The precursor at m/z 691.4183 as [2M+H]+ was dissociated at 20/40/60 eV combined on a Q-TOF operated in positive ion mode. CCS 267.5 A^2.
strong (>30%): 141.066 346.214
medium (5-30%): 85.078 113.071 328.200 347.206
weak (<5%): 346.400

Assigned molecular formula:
C19H27N3O3
Top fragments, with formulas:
346.214 C19H28N3O3+; 141.066 C6H9N2O2+; 113.071 C5H9N2O+; 85.078 C4H9N2+
Translate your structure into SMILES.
Cc1ccc(C)c(C2CN(C(=O)CN3CCNCC3=O)C(C)CO2)c1
